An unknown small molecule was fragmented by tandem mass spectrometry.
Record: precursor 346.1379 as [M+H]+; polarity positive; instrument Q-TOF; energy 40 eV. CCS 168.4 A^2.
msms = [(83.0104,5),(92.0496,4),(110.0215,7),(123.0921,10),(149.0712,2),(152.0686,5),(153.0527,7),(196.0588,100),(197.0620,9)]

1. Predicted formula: C15H18F3N3O3
2. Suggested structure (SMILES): CN(Cc1ccccn1)C(=O)C1CCCN1C(=O)OCC(F)(F)F
3. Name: 2,2,2-trifluoroethyl 2-{methyl[(pyridin-2-yl)methyl]carbamoyl}pyrrolidine-1-carboxylate
